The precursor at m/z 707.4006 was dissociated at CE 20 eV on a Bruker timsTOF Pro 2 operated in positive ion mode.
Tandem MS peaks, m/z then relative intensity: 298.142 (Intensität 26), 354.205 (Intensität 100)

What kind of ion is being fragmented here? [2M+H]+
Suggest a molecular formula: C18H23N7O
Substructures: amide; benzene ring; pyrazole
Structural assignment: CCc1c(C(=O)Nc2cccc(-c3nnnn3C)c2)cnn1C(C)(C)C
